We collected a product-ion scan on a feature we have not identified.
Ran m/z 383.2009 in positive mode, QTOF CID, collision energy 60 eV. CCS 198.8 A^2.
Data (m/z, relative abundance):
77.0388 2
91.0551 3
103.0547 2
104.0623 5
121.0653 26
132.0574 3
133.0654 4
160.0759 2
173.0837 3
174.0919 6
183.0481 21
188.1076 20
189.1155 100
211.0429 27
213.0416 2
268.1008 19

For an [M+H]+ ion, the uncharged species has mass 383.2009 - 1.0073 = 382.1936 Da.
Of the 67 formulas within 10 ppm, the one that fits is C19H30N2O4S (+2.6 ppm, RDBE 6).
Main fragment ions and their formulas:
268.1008 C13H18NO3S+, loss of C6H13NO
211.0429 C10H11O3S+, loss of C9H20N2O
189.1155 C12H15NO+, loss of C7H16NO3S
188.1076 C12H14NO+, loss of C7H17NO3S
183.0481 C9H11O2S+, loss of C10H20N2O2
174.0919 C11H12NO+, loss of C8H19NO3S
173.0837 C11H11NO+, loss of C8H20NO3S
133.0654 C9H9O+, loss of C10H22N2O3S
104.0623 C8H8+, loss of C11H23N2O4S
Which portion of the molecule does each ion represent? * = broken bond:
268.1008 *CCN(C)C(=O)c1cc(S(C)(=O)=O)cc(C)c1C
211.0429 *C(=O)c1cc(S(C)(=O)=O)cc(C)c1C
189.1155 *CCN(C)C(=O)c1cc(*)cc(C)c1C
188.1076 *CCN(C)C(=O)c1cc(*)cc(C)c1C
Result: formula C19H30N2O4S, SMILES c1(C)c(C)cc(S(C)(=O)=O)cc1C(=O)N(C)CCN1CC(C)OC(C)C1
